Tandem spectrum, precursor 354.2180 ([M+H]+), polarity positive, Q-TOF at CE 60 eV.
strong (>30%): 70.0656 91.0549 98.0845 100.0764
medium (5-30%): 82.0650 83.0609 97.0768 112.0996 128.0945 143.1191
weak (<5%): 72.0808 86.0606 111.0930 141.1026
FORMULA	C21H27N3O2
SMILES	O=C(CN1CCN(CCO)CC1)N(Cc1ccccc1)c1ccccc1
NAME	N-benzyl-2-[4-(2-hydroxyethyl)piperazin-1-yl]-N-phenylacetamide
